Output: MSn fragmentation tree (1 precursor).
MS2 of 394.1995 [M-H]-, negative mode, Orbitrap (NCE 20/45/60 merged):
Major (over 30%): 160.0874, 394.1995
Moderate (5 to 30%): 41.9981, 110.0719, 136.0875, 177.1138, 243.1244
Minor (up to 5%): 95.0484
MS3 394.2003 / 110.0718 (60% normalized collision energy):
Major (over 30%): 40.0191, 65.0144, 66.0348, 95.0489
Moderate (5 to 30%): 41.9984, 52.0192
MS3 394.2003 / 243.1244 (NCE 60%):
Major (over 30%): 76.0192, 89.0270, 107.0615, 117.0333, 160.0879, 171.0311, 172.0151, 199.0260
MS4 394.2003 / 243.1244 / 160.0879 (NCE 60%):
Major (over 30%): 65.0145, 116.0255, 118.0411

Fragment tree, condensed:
C20H24N7O2-, minus C15H16N4O2 gives C5H8N3-
C20H24N7O2-, minus C7H9N3O gives C13H15N4O-, minus C4H5NO gives C9H10N3-
Formula: C20H25N7O2
Smiles: Cc1cc(N2CCCC(NC(=O)c3cnc4c(cnn4C(C)C)c3)C2=O)n(C)n1
